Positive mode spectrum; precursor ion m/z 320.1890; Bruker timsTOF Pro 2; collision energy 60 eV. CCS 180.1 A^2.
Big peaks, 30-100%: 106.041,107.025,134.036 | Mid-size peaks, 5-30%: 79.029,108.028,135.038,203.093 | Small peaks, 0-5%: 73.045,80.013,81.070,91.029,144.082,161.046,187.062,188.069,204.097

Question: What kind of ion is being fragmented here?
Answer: [M+H]+
Question: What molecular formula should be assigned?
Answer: C16H22FN5O
Question: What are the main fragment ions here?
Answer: 203.093 C10H11N4O+; 188.069 C9H8N4O+; 187.062 C9H7N4O+; 81.070 C6H9+; 79.029 C4H3N2+
Question: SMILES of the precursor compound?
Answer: CC(C)c1nnc2ccc(NC(=O)N3CCCC(C)(F)C3)cn12
Question: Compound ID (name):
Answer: 3-fluoro-3-methyl-N-[3-(propan-2-yl)-[1,2,4]triazolo[4,3-a]pyridin-6-yl]piperidine-1-carboxamide
